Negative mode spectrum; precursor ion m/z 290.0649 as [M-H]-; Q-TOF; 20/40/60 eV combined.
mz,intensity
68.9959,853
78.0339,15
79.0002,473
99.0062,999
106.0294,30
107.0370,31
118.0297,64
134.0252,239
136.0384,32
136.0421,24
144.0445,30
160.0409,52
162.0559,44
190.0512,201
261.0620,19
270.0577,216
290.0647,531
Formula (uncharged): C12H12F3NO4
Molecular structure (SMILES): O=C(CCOCC(F)(F)F)Nc1ccc2c(c1)OCO2
